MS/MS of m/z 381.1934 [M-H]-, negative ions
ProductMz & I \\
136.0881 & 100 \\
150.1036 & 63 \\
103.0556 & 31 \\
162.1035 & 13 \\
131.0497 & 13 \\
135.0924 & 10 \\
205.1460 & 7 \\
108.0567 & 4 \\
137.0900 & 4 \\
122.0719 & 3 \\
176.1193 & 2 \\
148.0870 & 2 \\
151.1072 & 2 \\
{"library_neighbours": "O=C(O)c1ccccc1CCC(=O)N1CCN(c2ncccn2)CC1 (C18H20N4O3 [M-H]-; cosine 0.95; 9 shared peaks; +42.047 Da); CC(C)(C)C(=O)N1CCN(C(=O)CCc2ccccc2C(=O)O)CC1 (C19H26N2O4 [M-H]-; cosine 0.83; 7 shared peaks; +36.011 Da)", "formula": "C21H26N4O3", "rdbe": "11", "groups": "carboxylic acid; amide; benzene ring; piperazine; pyrimidine", "smiles": "CC(C)c1ccnc(N2CCN(C(=O)CCc3ccccc3C(=O)O)CC2)n1", "instrument": "Bruker timsTOF Pro 2", "collision_energy": "60 eV", "ccs": "202.9"}
